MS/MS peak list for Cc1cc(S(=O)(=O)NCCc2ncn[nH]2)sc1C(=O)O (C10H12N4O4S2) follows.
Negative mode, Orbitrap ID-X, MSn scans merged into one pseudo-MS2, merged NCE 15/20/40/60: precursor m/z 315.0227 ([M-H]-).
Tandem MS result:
#m/z (Th),height
271.0328,100
175.9846,60
109.0521,26
108.0443,8
97.0117,9
82.0410,64
77.9655,13
41.0144,12
